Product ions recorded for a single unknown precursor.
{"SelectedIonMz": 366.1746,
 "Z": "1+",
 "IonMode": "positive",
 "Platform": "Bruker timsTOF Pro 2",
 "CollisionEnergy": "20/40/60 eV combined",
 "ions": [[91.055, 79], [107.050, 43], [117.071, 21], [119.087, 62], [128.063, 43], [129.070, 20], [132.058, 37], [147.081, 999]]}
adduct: [M+H]+
neutral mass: 365.1661
precursor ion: C19H28NO4S+
fragments: 147.081 C10H11O+, 119.087 C9H11+, 91.055 C7H7+
diagnostic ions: 107.050 = hydroxybenzyl, 91.055 = benzyl/tropylium
formula: C19H27NO4S
rdbe: 7
groups: sulfonamide; benzene ring; pyrrolidine
smiles: CCOC1CC2(CCN(S(=O)(=O)CCc3ccc4c(c3)CCO4)C2)C1
name: 6-[2-(2,3-dihydro-1-benzofuran-5-yl)ethanesulfonyl]-2-ethoxy-6-azaspiro[3.4]octane
